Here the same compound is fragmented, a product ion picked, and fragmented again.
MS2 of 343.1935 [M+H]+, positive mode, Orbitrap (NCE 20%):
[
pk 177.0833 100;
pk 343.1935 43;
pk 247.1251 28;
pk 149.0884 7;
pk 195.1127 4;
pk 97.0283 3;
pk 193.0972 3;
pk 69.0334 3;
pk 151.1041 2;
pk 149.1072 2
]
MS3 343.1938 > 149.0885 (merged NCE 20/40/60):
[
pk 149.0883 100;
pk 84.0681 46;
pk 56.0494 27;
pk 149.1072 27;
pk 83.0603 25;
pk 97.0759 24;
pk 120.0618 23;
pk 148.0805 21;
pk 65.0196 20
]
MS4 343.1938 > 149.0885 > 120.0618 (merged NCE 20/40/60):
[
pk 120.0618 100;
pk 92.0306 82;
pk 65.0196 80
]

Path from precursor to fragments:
C16H25F2N4O2+ -(C10H14N2O2)-> C6H11F2N2+ -(CH3N)-> C5H8F2N+
Question: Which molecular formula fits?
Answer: C16H24F2N4O2
Question: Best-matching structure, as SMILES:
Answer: CCn1nccc1C1OCCC1C(=O)N1CCN(CC(F)F)CC1
